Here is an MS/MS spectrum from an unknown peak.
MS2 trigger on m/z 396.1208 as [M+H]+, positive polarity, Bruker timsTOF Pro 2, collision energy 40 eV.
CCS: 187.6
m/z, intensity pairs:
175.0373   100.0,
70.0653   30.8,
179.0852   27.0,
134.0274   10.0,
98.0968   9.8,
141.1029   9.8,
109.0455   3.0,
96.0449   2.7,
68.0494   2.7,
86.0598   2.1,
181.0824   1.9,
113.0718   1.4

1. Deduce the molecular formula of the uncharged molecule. C15H20F3N3O4S
2. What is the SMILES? CCNS(=O)(=O)C1CCN(C(=O)NCc2ccc(OC(F)(F)F)cc2)C1
